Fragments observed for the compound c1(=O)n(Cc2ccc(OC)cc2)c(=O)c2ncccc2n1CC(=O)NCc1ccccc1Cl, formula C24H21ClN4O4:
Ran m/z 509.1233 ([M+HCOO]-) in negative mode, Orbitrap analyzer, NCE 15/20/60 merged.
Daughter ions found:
strong (>30%): 282.0875 463.1175 267.0639 296.1030
medium (5-30%): 133.0400 300.0536 161.0222 146.0352 268.1081
weak (<5%): 44.9977 202.0248 201.0170 118.0292 93.0452 41.9980 266.0925
